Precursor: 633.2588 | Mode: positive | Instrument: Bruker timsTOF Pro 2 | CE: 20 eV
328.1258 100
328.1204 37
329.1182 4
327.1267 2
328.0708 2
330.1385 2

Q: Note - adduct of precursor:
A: [2M+Na]+
Q: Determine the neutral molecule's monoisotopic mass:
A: 305.1351
Q: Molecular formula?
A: C13H18F3N3O2
Q: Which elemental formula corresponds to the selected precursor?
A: C26H36F6N6NaO4+
